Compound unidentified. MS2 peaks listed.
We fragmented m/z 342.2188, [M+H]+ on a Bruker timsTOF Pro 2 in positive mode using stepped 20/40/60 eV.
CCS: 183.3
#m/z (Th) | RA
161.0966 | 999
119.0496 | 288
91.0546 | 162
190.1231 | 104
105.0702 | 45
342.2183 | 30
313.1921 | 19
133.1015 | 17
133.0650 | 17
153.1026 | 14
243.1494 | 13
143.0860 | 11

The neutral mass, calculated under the [M+H]+ assumption, is 342.2188 - 1.0073 = 341.2115 Da.
Entry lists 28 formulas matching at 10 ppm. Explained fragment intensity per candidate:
C13H27N9S +1.5 ppm, 99%
C20H27N3O2 +3.5 ppm, 100%
C15H28ClN7 +6.0 ppm, 99%
C15H25F2N7 -7.1 ppm, 99%
C13H24FN9O +8.0 ppm, 100%
Equal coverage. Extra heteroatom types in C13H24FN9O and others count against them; C20H27N3O2 stands (+3.5 ppm, RDBE 9).
Assign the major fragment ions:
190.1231 C12H16NO+, loss of C8H12N2O
161.0966 C11H13O+, loss of C9H15N3O
119.0496 C8H7O+, loss of C12H21N3O
105.0702 C8H9+, loss of C12H19N3O2
91.0546 C7H7+, loss of C13H21N3O2; benzyl/tropylium
Interpreted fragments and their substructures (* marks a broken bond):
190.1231 *CNCc1cccc2c1OC(C)(C)C2
161.0966 *Cc1cccc2c1OC(C)(C)C2
So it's Cn1cc(C2OCCC2CNCc2cccc3c2OC(C)(C)C3)cn1, which fits C20H27N3O2.
